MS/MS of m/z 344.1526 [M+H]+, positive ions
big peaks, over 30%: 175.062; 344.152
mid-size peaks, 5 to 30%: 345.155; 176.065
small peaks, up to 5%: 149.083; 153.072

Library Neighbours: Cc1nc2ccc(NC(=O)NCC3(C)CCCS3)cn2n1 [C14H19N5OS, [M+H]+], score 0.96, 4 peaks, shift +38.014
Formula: C17H18FN5O2
Smiles: COc1ccc(C(C)NC(=O)Nc2ccc3nc(C)nn3c2)cc1F
Instrument: Bruker timsTOF Pro 2
Collision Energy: 20 eV
Ccs: 186.2
